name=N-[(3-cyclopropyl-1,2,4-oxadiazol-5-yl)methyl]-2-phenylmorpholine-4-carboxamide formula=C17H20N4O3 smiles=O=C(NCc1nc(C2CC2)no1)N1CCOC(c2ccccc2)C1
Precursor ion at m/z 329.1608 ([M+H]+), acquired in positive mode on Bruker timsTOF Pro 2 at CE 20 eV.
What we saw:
S (above 30% of base peak):
329.161 [C17H21N4O3+]	190.087 [C11H12NO2+]	164.108 [C10H14NO+]
M (5-30%):
219.113 [C12H15N2O2+]	209.104 [C9H13N4O2+]	166.062 [C7H8N3O2+]	162.092 [C10H12NO+]	140.082 [C6H10N3O+]
W (below 5%):
311.151 [C17H19N4O2+]	234.124	172.076 [C11H10NO+]	146.097 [C10H12N+]	144.081 [C10H10N+]	109.040 [C5H5N2O+]
